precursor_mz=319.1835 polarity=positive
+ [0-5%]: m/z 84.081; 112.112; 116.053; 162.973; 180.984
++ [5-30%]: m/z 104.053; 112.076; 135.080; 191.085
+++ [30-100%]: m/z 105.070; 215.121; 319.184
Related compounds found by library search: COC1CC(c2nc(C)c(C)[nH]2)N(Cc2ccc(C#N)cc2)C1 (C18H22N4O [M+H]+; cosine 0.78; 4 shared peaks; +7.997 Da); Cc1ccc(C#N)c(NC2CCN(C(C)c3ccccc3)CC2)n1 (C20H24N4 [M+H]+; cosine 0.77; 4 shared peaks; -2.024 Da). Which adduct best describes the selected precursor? [M+H]+. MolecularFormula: C18H26N2OS. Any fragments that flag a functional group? 84.081 = tetrahydropyridinium (piperidine type). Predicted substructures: amide; tertiary amine; thioether; benzene ring; piperidine. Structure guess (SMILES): CC(c1ccccc1)N1CCCC(C(=O)N2CCSCC2)C1. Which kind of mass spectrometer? Orbitrap ID-X. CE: 30% (normalized).
